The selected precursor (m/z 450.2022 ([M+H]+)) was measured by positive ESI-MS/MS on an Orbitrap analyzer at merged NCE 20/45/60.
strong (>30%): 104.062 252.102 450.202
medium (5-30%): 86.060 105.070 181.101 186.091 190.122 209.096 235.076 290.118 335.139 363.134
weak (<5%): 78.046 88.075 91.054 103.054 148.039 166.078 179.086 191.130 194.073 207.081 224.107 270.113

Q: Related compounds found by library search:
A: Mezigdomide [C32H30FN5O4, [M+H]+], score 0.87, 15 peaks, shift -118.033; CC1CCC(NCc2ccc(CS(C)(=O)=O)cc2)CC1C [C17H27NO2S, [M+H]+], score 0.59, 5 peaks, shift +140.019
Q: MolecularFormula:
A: C25H27N3O5
Q: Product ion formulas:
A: 252.102 C16H14NO2+, 186.091 C12H12NO+, 104.062 C8H8+
Q: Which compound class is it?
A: Organoheterocyclic compounds / Isoindoles and derivatives
Q: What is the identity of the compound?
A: Iberdomide
Q: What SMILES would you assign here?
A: O=C1CCC(N2Cc3c(OCc4ccc(CN5CCOCC5)cc4)cccc3C2=O)C(=O)N1
